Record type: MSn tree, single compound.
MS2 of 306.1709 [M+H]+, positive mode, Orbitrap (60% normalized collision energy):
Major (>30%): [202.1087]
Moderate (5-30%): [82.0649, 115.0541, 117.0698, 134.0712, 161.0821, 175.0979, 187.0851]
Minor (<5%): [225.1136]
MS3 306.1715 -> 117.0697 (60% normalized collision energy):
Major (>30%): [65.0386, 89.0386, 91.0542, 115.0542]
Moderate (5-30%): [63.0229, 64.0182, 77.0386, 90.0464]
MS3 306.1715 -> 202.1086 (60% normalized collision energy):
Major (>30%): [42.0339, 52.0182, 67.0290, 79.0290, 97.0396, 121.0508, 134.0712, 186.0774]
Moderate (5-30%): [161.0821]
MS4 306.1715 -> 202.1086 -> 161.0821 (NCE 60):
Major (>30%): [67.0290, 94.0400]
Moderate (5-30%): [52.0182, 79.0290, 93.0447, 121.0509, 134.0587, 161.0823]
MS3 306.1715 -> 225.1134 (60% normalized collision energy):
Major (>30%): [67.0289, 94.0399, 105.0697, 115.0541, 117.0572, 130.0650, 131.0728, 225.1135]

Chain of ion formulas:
C18H20N5+ -(C9H11N5)-> C9H9+
C18H20N5+ -(C8H8)-> C10H12N5+ -(C2H3N)-> C8H9N4+
Question: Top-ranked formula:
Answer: C18H19N5
Question: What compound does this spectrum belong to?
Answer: 2-[3-(3,5-dimethyl-1H-pyrazol-1-yl)pyrazin-2-yl]-1,2,3,4-tetrahydroisoquinoline
Question: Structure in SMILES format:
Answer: Cc1cc(C)n(-c2nccnc2N2CCc3ccccc3C2)n1
